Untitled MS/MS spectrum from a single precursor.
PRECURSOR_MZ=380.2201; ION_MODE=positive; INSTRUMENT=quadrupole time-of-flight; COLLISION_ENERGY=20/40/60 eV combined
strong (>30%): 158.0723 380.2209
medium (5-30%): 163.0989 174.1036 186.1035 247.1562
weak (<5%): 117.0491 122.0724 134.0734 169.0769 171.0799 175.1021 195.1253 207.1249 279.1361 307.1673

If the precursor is [M+H]+, then M = 380.2201 - 1.0073 = 379.2128 Da.
Taking C20H25N7O from the 42 candidates at 10 ppm (+2.0 ppm error, RDBE 12).
Diagnostic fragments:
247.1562 C13H19N4O+, loss of C7H7N3
186.1035 C11H12N3+, loss of C9H14N4O
174.1036 C10H12N3+, loss of C10H14N4O
163.0989 C8H11N4+, loss of C12H15N3O
158.0723 C9H8N3+, loss of C11H18N4O
Interpreted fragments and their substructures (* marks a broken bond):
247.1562 *C1CCN(c2nc(C(=O)N(C)C)nc(C)c2C)C1
186.1035 *CCC(C*)Nc1cc(C)c(C#N)cn1
Record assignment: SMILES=Cc1cc(NC2CCN(c3nc(C(=O)N(C)C)nc(C)c3C)C2)ncc1C#N; formula=C20H25N7O
